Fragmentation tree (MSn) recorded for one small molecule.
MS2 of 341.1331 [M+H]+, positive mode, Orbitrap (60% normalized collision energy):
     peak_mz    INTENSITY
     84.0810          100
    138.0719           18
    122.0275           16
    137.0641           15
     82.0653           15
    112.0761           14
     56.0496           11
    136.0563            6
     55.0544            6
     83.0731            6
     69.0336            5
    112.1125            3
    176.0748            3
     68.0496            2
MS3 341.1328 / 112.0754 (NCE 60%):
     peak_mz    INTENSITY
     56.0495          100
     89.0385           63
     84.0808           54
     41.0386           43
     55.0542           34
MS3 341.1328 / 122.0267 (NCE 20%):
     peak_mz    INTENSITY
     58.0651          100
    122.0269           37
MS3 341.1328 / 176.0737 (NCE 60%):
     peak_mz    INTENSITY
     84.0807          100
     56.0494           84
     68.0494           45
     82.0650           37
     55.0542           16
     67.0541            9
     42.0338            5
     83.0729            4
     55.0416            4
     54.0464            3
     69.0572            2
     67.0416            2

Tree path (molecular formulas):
C16H22FN2O3S+, minus C10H12FNO2S gives C6H10NO+
C16H22FN2O3S+, minus C13H14FNO gives C3H8NO2S+
C16H22FN2O3S+, minus C9H8FNO gives C7H14NO2S+
{"formula": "C16H21FN2O3S", "smiles": "CCS(=O)(=O)N1CCC(C(=O)N2CCc3cc(F)ccc32)CC1"}
